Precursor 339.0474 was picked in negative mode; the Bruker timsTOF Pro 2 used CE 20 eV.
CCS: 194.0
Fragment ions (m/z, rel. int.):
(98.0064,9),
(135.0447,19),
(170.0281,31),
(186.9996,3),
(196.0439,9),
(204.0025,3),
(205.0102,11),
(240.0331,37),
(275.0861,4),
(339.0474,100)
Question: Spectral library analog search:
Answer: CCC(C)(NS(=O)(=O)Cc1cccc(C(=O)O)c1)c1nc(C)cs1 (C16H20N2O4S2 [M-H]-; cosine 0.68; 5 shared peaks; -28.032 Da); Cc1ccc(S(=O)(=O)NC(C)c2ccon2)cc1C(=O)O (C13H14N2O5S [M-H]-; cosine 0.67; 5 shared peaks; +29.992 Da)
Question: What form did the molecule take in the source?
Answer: [M-H]-
Question: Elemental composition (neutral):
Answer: C14H16N2O4S2
Question: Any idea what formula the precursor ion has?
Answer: C14H15N2O4S2-
Question: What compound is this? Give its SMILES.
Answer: Cc1csc(C(C)NS(=O)(=O)Cc2ccc(C(=O)O)cc2)n1
Question: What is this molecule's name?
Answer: 4-({[1-(4-methyl-1,3-thiazol-2-yl)ethyl]sulfamoyl}methyl)benzoic acid
